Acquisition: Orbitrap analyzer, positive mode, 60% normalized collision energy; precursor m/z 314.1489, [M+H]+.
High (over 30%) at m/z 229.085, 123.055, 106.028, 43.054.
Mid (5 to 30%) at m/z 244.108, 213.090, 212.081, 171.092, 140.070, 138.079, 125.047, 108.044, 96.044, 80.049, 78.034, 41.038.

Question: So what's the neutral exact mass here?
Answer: 313.1426
Question: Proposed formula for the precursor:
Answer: C17H20N3O3+
Question: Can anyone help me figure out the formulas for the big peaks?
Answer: 244.108 C13H14N3O2+, 123.055 C6H7N2O+, 106.028 C6H4NO+, 43.054 C3H7+, 41.038 C3H5+
Question: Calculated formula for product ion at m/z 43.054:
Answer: C3H7+
Question: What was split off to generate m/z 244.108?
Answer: C4H6O
Question: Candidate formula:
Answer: C17H19N3O3
Question: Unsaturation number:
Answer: 10
Question: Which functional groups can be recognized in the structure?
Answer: amide, methoxy, benzene ring, pyridine
Question: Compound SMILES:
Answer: COc1cc(NC(=O)c2cccnc2)ccc1NC(=O)C(C)C
